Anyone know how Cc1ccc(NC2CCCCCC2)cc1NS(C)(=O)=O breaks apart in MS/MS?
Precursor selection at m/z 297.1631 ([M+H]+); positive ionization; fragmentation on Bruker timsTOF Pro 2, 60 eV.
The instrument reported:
77.0388, 34 (C6H5+)
80.0503, 2
93.0570, 4
94.0655, 53
95.0734, 3 (C6H9N+)
104.0499, 71 (C7H6N+)
105.0573, 82 (C7H7N+)
106.0525, 5
121.0763, 100 (C7H9N2+)
CCS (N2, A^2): 174.7
